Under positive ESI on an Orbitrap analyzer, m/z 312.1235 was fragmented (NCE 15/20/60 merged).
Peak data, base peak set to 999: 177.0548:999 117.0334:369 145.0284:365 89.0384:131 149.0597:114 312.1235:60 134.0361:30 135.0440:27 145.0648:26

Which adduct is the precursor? [M+H-H2O]+
So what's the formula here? C18H19NO5
What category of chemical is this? Cinnamic acids and derivatives / Hydroxycinnamic acids and derivatives
Putative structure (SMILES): c1(OC)cc(C=CC(=O)NCC(O)c2ccc(O)cc2)ccc1O
Name: N-Feruloyloctopamine
Has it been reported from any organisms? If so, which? Solanum melongena, Caroxylon tetrandrum and others
